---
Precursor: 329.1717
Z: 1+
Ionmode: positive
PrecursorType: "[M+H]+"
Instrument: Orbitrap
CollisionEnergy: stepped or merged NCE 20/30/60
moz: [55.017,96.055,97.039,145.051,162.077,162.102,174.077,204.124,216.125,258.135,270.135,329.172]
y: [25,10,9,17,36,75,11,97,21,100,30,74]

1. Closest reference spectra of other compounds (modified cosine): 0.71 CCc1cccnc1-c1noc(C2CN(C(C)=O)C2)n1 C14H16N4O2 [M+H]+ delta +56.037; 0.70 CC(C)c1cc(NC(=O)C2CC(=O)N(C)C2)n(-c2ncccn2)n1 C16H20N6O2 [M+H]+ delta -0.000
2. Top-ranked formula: C16H20N6O2
3. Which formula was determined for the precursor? C16H21N6O2+
4. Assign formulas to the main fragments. 270.135 C14H16N5O+, 258.135 C13H16N5O+, 204.124 C10H14N5+, 162.102 C9H12N3+, 162.077 C7H8N5+
5. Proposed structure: CC(=O)N1CC(C(=O)Nc2cc(C(C)C)nn2-c2ncccn2)C1
6. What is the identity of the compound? 1-acetyl-N-[3-(propan-2-yl)-1-(pyrimidin-2-yl)-1H-pyrazol-5-yl]azetidine-3-carboxamide
